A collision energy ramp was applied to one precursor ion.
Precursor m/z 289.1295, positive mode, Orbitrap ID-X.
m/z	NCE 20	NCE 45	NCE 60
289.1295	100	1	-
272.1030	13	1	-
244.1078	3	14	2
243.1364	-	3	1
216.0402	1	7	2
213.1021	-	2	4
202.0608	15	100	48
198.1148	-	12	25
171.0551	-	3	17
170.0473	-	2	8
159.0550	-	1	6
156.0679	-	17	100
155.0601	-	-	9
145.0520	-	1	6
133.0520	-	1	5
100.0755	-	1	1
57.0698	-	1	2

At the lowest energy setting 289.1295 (C14H17N4O3+) is the base peak; at the highest, 156.0679 (C10H8N2+) is.
- Adduct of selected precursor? [M+H]+
- Write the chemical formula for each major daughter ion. 272.1030 C14H14N3O3+; 244.1078 C13H14N3O2+; 202.0608 C10H8N3O2+; 198.1148 C13H14N2+; 171.0551 C10H7N2O+; 156.0679 C10H8N2+
- What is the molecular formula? C14H16N4O3
- Best-matching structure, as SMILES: CC(C)(CNc1ccnc2c([N+](=O)[O-])cccc12)C(N)=O
